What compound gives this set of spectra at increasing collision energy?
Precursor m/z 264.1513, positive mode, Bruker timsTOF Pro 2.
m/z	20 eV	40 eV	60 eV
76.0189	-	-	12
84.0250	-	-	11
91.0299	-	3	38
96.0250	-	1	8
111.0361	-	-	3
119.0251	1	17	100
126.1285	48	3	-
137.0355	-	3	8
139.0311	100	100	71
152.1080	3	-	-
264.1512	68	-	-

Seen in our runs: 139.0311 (C6H4FN2O+) tops the low-energy scan, 119.0251 (C6H3N2O+) tops the high-energy scan.
By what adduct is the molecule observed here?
[M+H]+
Composition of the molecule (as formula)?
C14H18FN3O
Inferred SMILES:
C1CCC1C1CCN(C(=O)Nc2ccc(F)nc2)C1
